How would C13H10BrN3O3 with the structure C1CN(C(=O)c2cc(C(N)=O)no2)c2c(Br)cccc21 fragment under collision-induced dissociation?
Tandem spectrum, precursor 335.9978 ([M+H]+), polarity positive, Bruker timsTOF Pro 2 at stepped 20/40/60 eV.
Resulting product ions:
strong (>30%): 118.0658 119.0734 197.9922 257.0804 335.9984
medium (5-30%): 68.0142 91.0549 117.0577 128.0499 145.0533 146.0603 196.9844
Ion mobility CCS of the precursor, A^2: 163.9
